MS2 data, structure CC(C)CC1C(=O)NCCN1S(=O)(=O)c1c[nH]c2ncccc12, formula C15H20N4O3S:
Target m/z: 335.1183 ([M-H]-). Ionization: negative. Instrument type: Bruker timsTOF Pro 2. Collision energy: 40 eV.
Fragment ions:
strong (>30%): 116.0378 [C7H4N2-] 117.0452 [C7H5N2-] 132.0327 179.9999 [C7H4N2O2S-]
medium (5-30%): 115.0295 [C7H3N2-]
weak (<5%): 335.1171 [C15H19N4O3S-]
Collision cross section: 184.1
